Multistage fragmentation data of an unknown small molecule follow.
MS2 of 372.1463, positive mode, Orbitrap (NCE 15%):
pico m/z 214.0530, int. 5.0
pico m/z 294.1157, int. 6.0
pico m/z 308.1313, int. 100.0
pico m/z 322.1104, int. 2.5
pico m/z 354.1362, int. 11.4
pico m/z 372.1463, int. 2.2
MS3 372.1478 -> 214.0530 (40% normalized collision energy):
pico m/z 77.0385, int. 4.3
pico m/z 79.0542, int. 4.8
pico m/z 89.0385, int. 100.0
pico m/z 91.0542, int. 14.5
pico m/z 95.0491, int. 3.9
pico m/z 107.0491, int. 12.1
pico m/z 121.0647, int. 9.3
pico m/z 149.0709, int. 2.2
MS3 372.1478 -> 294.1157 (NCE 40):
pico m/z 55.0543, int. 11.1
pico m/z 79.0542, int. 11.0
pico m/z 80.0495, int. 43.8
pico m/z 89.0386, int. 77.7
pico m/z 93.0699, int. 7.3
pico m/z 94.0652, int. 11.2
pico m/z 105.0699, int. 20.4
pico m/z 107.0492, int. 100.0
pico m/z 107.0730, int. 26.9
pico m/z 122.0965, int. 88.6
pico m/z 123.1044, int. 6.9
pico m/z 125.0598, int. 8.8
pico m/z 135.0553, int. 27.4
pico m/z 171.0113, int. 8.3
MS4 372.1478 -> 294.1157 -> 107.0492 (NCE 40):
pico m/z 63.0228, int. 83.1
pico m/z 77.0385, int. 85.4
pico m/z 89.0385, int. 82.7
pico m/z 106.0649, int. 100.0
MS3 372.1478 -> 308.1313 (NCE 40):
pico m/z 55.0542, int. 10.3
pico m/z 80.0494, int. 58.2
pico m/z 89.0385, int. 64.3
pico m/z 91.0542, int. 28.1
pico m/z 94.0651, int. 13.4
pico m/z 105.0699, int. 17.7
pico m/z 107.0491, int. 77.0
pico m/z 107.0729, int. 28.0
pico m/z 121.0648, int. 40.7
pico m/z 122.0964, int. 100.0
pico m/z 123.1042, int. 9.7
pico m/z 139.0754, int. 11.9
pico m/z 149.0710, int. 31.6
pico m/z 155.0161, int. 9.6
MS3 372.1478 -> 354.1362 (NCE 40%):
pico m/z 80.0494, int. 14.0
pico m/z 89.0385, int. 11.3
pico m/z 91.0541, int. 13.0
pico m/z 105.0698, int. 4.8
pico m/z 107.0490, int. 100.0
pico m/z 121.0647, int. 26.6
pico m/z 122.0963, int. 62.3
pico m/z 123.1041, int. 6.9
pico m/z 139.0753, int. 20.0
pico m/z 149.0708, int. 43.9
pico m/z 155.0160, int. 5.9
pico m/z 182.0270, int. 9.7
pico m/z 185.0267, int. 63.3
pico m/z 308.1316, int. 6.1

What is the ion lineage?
C17H26NO6S+ -(C8H14O3)-> C9H12NO3S+
C17H26NO6S+ -(C2H6O3)-> C15H20NO3S+ -(C8H13NO2S)-> C7H7O+
C17H26NO6S+ -(CH4O3)-> C16H22NO3S+
C17H26NO6S+ -(H2O)-> C17H24NO5S+
Which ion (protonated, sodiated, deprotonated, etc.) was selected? [M+H]+
Give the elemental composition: C17H25NO6S
Tentative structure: c1cc(COC)cc(S(=O)(=O)N2CCC(O)(C(C)(C)C(=O)O)CC2)c1
